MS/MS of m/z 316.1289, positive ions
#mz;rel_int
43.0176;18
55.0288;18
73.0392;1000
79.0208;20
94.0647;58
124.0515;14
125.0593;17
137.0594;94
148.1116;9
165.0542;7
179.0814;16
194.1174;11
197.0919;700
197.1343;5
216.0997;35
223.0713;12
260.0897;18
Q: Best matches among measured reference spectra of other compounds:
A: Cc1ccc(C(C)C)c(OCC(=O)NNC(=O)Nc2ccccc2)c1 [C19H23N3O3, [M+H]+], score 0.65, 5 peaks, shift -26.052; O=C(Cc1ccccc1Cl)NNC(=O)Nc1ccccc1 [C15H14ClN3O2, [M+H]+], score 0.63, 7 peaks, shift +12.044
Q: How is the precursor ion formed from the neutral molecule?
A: [M+H]+
Q: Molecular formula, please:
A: C16H17N3O4
Q: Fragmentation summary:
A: 197.0919 C9H13N2O3+; 137.0594 C8H9O2+; 94.0647 C6H8N+; 73.0392 C2H5N2O+
Q: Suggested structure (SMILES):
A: COc1ccccc1OCC(=O)NNC(=O)Nc1ccccc1
Q: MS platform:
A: Orbitrap ID-X
Q: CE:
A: 20% (normalized)
